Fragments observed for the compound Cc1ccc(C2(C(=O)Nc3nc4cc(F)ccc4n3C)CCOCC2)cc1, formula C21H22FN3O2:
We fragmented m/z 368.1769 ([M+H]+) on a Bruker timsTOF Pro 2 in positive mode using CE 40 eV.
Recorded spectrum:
83.050 10
91.055 6
105.070 100
115.055 5
117.070 59
119.050 3
119.086 71
129.070 4
130.077 5
131.086 56
141.070 2
142.078 15
145.102 84
147.081 18
147.117 6
151.054 2
157.102 39
166.078 59
175.112 41
192.057 5
CCS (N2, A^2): 189.7
